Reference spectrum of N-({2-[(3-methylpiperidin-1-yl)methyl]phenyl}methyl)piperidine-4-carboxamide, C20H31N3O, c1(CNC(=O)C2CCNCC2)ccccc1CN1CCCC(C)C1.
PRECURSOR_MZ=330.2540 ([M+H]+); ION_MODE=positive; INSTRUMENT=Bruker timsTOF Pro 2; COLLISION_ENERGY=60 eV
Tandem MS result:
# MZ	relative abundance	Annotation
77.0393	73	C6H5+
84.0814	61	C5H10N+
91.0544	72	C7H7+
93.0705	100	C7H9+
94.0667	53	C6H8N+
105.0707	99	C8H9+
112.0762	38	C6H10NO+
120.0815	63	C8H10N+
CCS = 182.6
